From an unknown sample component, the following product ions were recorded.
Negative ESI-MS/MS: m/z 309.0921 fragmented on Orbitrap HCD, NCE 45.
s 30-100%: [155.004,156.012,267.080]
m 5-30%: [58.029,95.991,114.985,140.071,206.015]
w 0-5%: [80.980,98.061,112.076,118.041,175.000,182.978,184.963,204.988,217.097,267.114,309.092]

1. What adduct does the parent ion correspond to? [M-H]-
2. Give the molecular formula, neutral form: C14H18N2O4S
3. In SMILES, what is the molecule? COC(=O)c1csc(NC(=O)C2(C)CCN(C(C)=O)C2)c1
